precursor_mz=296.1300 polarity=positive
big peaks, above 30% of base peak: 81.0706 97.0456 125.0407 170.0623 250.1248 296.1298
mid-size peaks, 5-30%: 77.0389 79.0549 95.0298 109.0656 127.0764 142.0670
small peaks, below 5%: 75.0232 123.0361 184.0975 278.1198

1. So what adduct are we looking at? [M+H]+
2. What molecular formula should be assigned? C15H18FNO4
3. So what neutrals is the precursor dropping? CH2O2 (formic acid (or H2O + CO)) to 250.1248
4. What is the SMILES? O=C(COc1ccccc1F)NC1CCC(C(=O)O)CC1
5. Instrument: Bruker timsTOF Pro 2
6. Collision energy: stepped 20/40/60 eV
7. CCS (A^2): 172.8
